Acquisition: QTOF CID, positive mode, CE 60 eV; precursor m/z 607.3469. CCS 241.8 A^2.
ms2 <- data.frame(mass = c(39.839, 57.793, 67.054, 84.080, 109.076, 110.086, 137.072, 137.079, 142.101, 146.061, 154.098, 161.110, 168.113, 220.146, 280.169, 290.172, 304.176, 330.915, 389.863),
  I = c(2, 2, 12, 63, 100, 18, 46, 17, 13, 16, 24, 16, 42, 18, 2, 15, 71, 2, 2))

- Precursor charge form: [2M+H]+
- neutral_monoisotopic_mass: 303.1695
- Predicted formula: C15H21N5O2
- Structural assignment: Cc1c(CC(=O)NC2CCCC2Oc2cn[nH]c2)cnn1C
